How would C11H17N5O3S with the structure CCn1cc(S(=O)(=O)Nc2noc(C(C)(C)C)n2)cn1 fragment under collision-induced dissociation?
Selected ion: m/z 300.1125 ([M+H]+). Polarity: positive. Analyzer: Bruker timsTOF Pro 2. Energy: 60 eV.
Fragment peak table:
```text
m/z 67.029, intensità 92
m/z 69.045, intensità 35
m/z 81.045, intensità 42
m/z 93.033, intensità 23
m/z 95.060, intensità 34
m/z 96.069, intensità 100
m/z 114.997, intensità 77
m/z 130.992, intensità 31
```
